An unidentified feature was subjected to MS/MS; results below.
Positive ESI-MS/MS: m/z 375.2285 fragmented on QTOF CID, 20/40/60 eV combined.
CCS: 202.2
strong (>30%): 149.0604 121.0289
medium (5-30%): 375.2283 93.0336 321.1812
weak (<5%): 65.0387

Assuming [M+H]+, what neutral mass results? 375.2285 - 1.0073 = 374.2212 Da.
Mass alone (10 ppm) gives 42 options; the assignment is C21H30N2O4, error +1.8 ppm, RDBE 8.
Explaining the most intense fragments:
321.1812 C17H25N2O4+, loss of C4H6
149.0604 C9H9O2+, loss of C12H22N2O2
121.0289 C7H5O2+, loss of C14H26N2O2
93.0336 C6H5O+, loss of C15H26N2O3
Record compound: 2-(cyclopropylmethoxy)-N-[1-(4-ethoxybenzoyl)piperidin-4-yl]propanamide [C21H30N2O4] CCOc1ccc(C(=O)N2CCC(NC(=O)C(C)OCC3CC3)CC2)cc1
